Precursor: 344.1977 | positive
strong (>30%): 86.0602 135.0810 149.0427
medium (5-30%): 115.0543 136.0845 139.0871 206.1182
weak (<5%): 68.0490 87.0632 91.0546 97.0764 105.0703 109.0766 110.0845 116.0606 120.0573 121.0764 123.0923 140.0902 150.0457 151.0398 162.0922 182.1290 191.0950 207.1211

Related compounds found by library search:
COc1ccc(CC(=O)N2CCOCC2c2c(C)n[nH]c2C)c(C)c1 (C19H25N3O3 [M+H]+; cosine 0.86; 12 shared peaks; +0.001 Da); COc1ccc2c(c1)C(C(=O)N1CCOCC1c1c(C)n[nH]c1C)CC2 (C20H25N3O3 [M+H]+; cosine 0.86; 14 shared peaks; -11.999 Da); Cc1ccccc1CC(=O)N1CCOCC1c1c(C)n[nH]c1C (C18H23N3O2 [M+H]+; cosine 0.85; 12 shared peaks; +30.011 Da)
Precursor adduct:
[M+H]+
Molecular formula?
C19H25N3O3
Top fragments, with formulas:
206.1182 C12H16NO2+; 139.0871 C7H11N2O+; 135.0810 C9H11O+; 115.0543 C9H7+; 86.0602 C4H8NO+
Structure, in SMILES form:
COc1cc(CC(=O)N2CCOCC2c2c(C)n[nH]c2C)ccc1C
Give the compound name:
1-[3-(3,5-dimethyl-1H-pyrazol-4-yl)morpholin-4-yl]-2-(3-methoxy-4-methylphenyl)ethan-1-one
MS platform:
Bruker timsTOF Pro 2
Collision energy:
40 eV
Collision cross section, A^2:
175.1
